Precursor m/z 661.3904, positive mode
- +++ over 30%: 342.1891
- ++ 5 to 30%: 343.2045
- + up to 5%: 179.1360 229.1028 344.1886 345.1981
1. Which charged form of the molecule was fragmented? [2M+Na]+
2. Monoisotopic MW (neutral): 319.2008
3. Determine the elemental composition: C16H25N5O2
4. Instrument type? Bruker timsTOF Pro 2
5. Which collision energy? 60 eV
6. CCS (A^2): 242.3
